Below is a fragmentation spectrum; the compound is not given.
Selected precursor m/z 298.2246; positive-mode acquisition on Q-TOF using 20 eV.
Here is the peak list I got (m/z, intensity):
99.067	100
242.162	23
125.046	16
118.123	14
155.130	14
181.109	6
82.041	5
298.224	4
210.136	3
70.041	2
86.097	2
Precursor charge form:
[M+H]+
Can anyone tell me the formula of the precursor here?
C14H28N5O2+
Dominant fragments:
242.162 C10H20N5O2+; 125.046 C4H5N4O+; 99.067 C3H7N4+
What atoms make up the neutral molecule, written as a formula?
C14H27N5O2
How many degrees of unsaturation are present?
4
SMILES:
CC(C)C(CNC(=O)NCc1ncnn1C(C)(C)C)OC
